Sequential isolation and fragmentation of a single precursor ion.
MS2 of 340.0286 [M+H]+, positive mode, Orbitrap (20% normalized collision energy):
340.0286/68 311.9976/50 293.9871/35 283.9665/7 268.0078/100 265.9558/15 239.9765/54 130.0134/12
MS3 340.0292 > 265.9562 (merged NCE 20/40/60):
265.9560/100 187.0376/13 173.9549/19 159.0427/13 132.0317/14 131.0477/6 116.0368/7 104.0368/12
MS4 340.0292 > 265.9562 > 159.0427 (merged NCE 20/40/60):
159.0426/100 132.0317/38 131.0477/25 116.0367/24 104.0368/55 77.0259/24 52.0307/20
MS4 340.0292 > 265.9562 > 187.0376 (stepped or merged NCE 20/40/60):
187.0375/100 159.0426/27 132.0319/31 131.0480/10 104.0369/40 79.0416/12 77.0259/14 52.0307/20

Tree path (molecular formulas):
C13H15BrN3O3+ -(C4H10O)-> C9H5BrN3O2+
Q: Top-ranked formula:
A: C13H14BrN3O3
Q: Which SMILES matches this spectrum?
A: CCOc1nc(C(=O)N(CC)c2ccc(Br)cn2)co1
